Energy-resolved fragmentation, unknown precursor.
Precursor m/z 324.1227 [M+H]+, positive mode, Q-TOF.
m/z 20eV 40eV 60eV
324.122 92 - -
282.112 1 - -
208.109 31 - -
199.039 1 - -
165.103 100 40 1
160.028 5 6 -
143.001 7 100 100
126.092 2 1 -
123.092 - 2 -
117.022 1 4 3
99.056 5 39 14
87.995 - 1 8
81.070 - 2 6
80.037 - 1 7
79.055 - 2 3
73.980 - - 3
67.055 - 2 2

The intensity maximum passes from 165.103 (C9H13N2O+) at low energy to 143.001 (C5H4ClN2O+) at high energy.
Annotated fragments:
165.103 C9H13N2O+, 143.001 C5H4ClN2O+, 99.056 C4H7N2O+
Empirical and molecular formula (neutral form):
C14H18ClN5O2
Report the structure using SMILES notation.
Cc1nnc(CC2CCC(NC(=O)c3c(Cl)cnn3C)C2)o1
